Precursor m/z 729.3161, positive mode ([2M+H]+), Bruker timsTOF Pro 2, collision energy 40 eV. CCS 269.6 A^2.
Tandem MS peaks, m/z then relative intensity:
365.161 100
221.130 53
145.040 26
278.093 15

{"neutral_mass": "364.1535", "formula": "C20H20N4O3", "precursor_ion": "C40H41N8O6+", "fragments": "365.161 C20H21N4O3+, 221.130 C12H17N2O2+, 145.040 C8H5N2O+", "smiles": "O=C(Nc1ccc(CC(=O)N2CCOCC2)cc1)c1n[nH]c2ccccc12"}
